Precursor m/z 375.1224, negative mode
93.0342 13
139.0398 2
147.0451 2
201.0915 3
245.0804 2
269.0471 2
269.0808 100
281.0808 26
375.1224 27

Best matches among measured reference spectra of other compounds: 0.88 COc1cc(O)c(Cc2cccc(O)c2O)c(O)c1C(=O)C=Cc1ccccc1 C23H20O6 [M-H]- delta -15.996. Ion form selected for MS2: [M-H]-. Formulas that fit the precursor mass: C17H29O3PS2 (+0.3 ppm), C16H17FN6O4 (+0.4 ppm), C13H26FO9P (-0.5 ppm), C17H25ClO7 (+2.1 ppm), C23H20O5 (-3.7 ppm); 64 CHNOPSFCl formulas within 5 ppm. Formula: C23H20O5. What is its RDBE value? 14. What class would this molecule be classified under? Diarylheptanoids / Linear diarylheptanoids. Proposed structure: COc1cc(O)c(Cc2ccccc2O)c(O)c1C(=O)C=Cc1ccccc1. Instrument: Orbitrap ID-X. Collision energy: NCE 30%.
